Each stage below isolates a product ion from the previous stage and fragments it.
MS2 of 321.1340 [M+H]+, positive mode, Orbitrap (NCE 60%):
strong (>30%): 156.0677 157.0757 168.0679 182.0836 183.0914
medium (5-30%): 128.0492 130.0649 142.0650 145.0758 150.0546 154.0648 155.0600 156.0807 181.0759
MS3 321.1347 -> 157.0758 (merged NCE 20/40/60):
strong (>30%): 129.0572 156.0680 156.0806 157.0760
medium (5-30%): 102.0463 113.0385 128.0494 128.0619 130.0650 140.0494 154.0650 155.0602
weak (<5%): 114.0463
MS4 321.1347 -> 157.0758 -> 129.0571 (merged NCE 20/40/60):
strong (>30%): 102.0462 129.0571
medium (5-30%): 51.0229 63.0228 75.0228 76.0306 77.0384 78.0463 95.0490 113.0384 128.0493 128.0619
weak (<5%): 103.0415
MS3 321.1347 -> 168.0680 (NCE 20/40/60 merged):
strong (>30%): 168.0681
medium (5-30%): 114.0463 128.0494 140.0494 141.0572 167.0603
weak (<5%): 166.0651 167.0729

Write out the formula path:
C18H17N4O2+ -(C8H8N2O2)-> C10H9N2+ -(CH2N)-> C9H7N+
C18H17N4O2+ -(C7H9N2O2)-> C11H8N2+
- Chemical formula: C18H16N4O2
- Resolved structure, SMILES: NC(=O)c1cc(OC2CN(c3ccnc4ccccc34)C2)ccn1
